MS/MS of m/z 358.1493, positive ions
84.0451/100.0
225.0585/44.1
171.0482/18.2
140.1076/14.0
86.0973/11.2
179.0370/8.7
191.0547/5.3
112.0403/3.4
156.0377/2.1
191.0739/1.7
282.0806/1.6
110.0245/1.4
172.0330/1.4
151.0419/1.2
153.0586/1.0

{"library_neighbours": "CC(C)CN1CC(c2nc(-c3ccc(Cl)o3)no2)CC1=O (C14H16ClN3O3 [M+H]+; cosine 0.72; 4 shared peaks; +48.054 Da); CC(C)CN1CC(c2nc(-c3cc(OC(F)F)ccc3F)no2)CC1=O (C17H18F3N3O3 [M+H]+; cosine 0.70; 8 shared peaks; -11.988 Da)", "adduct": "[M+H]+", "formula": "C15H18F3N5O2", "fragments": "225.0585 C9H7F2N4O+; 191.0547 C6H6F3N4+; 171.0482 C6H5F2N4+; 140.1076 C8H14NO+; 86.0973 C5H12N+; 84.0451 C4H6NO+", "smiles": "CC(C)CN1CC(c2nc(-c3cn(C)nc3C(F)(F)F)no2)CC1=O", "instrument": "Bruker timsTOF Pro 2", "collision_energy": "40 eV", "ccs": "180.0"}
